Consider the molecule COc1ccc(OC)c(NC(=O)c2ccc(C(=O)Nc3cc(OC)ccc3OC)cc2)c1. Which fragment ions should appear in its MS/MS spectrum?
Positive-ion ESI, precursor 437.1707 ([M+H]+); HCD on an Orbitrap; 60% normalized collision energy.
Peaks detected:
over 30%: m/z 225.0783 [C14H11NO2+] / 104.0252 [C7H4O+]
5 to 30%: m/z 257.0681 / 256.0967 [C15H14NO3+] / 255.0889 [C15H13NO3+] / 241.0734 [C14H11NO3+] / 213.0783 [C13H11NO2+] / 138.0545 [C7H8NO2+] / 136.0150 / 105.0330 [C7H5O+] / 103.0174 [C7H3O+]
up to 5%: m/z 288.0866
